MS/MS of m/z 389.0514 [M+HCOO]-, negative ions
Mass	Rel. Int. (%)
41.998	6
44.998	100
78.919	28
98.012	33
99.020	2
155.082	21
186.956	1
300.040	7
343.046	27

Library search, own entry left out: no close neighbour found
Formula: C14H18BrFN2O2
What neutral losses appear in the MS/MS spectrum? CH2O2 (formic acid from the adduct) to 343.046
SMILES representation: Cc1c(Br)cc(F)cc1C(=O)N(CC(N)=O)CC(C)C
Give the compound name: 2-[1-(3-bromo-5-fluoro-2-methylphenyl)-N-(2-methylpropyl)formamido]acetamide
MS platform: Orbitrap ID-X, MSn scans merged into one pseudo-MS2
Collision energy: merged NCE 15/20/40/60
